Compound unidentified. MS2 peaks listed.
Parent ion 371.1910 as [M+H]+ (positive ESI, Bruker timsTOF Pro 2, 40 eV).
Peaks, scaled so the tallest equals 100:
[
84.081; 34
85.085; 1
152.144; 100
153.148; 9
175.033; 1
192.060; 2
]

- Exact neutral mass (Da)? 370.1827
- Which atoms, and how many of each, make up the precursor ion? C20H27N4OS+
- Which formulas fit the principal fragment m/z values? 152.144 C10H18N+; 84.081 C5H10N+
- m/z 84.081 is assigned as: C5H10N+
- Which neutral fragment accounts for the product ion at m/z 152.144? C10H9N3OS
- Which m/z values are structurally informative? 84.081 = tetrahydropyridinium (piperidine type)
- What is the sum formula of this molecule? C20H26N4OS
- Rings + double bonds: 10
- Substructures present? amide; tertiary amine; benzene ring; piperidine
- Proposed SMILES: c1(CNC(=O)C2CCCCN2C2CCCC2)nnc(-c2ccccc2)s1
